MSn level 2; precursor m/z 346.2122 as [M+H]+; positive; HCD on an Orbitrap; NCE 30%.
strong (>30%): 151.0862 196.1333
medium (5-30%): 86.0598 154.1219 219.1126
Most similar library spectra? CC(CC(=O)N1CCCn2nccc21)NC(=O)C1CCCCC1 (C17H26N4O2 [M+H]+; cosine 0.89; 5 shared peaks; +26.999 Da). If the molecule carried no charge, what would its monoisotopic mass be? 345.2052. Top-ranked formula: C19H27N3O3. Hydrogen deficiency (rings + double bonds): 8. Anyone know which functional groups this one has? amide, pyridine. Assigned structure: C1CN(C(=O)CC(C)NC(=O)C2CCCCC2)c2cc(C)cnc2O1.
